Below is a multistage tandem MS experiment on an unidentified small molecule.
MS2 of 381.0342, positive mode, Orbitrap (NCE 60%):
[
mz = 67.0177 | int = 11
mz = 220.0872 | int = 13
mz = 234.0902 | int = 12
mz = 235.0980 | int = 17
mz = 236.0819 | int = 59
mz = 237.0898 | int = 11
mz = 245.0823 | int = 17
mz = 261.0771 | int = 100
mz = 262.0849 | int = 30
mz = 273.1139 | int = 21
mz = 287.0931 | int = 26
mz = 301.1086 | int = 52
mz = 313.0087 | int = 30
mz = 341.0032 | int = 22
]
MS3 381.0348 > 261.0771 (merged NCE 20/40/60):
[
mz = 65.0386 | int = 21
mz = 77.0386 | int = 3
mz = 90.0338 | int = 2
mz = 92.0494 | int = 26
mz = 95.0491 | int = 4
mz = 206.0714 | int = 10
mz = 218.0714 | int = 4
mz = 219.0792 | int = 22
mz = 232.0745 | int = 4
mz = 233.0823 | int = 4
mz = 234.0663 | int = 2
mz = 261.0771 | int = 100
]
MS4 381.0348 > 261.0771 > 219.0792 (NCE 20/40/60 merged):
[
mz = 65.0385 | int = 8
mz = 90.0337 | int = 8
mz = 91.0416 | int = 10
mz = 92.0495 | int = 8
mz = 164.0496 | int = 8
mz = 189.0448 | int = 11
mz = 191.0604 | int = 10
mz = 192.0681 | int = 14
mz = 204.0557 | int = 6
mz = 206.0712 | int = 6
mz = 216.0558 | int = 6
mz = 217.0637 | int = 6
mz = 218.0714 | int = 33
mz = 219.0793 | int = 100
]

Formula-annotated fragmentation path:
C18H14BrN4O+ -(C3H5Br)-> C15H9N4O+ -(CNO)-> C14H9N3+
1. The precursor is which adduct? [M+H]+
2. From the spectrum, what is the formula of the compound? C18H13BrN4O
3. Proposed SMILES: CC#CC(=O)Nc1ccc2ncnc(Nc3cccc(Br)c3)c2c1
